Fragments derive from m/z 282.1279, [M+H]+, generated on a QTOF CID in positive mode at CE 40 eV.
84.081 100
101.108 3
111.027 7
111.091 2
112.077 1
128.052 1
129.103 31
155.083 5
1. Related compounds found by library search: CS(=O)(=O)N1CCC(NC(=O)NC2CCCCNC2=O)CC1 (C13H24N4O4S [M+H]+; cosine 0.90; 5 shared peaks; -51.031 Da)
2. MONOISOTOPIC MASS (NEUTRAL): 281.1198
3. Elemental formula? C13H19N3O2S
4. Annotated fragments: 129.103 C6H13N2O+, 111.027 C6H7S+, 84.081 C5H10N+
5. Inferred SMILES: O=C(NCCc1cccs1)NC1CCCCNC1=O
